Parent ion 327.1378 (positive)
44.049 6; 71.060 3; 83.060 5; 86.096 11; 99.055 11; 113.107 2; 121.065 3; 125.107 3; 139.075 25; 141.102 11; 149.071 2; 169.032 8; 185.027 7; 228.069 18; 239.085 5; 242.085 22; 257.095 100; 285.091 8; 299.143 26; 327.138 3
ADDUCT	[M+H]+
FORMULA	C15H22N2O4S
SMILES	C(C)Oc1cccc(S(=O)(=O)N2CCN(C(C)C)C(=O)C2)c1
INSTRUMENT	Orbitrap ID-X
COLLISION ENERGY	30% (normalized)
